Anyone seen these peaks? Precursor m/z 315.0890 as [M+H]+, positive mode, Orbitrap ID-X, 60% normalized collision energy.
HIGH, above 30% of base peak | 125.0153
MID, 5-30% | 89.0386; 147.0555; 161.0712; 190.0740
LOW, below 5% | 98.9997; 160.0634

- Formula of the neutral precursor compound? C17H15ClN2O2
- Can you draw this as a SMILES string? n1c(OCc2cccc(Cl)c2)ccc2cc(OC)cc(N)c12
